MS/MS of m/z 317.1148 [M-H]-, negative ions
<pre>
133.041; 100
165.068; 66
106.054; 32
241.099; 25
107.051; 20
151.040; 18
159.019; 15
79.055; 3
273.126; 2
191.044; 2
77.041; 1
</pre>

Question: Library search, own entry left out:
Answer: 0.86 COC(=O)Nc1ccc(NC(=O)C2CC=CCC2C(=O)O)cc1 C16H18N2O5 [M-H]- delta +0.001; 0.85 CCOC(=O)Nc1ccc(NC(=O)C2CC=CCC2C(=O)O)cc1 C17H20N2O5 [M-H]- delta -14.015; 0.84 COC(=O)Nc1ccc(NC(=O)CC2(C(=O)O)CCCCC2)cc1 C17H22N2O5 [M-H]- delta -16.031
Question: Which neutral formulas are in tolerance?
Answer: C9H24ClN4O4P (-0.9 ppm), C16H18N2O5 (+1.6 ppm), C11H18F4N2O4 (+5.7 ppm), C16H21ClF2O2 (+7.1 ppm), C8H21Cl2FN8 (-9.3 ppm); 57 CHNOPSFCl formulas within 10 ppm
Question: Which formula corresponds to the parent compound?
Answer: C16H18N2O5
Question: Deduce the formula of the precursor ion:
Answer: C16H17N2O5-
Question: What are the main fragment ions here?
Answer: 241.099 C14H13N2O2-; 165.068 C8H9N2O2-; 159.019 C8H3N2O2-; 151.040 C8H7O3-; 133.041 C7H5N2O-; 107.051 C7H7O-; 106.054 C6H6N2-; 79.055 C6H7-
Question: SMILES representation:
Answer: c1cc(NC(=O)OC)cc(NC(=O)C2CC=CCC2C(=O)O)c1
Question: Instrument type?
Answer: Bruker timsTOF Pro 2
Question: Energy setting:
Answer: 40 eV
Question: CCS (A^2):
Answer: 180.6
